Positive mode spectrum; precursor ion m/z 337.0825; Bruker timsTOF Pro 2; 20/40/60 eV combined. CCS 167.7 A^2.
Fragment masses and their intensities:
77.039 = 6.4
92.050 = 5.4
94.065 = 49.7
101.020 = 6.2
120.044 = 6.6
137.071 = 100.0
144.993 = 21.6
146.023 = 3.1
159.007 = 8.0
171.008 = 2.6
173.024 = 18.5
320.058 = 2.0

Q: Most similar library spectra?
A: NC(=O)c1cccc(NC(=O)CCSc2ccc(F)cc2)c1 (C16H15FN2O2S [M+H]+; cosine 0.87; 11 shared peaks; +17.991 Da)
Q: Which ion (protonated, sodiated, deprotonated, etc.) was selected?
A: [M+H]+
Q: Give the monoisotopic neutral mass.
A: 336.0744
Q: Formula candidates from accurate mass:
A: C16H14F2N2O2S (+2.4 ppm), C15H16ClF3O3 (+3.6 ppm), C10H14ClF5N4O (-7.2 ppm), C10H19ClF2N2O4S (+9.0 ppm), C15H13F5O3 (-9.7 ppm); 107 CHNOPSFCl formulas within 10 ppm
Q: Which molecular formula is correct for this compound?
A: C16H14F2N2O2S
Q: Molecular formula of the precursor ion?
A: C16H15F2N2O2S+
Q: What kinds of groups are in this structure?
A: amide, thioether, benzene ring, aryl fluoride
Q: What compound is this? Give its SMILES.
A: Fc1cc(SCCC(=O)Nc2cccc(C(N)=O)c2)ccc1F
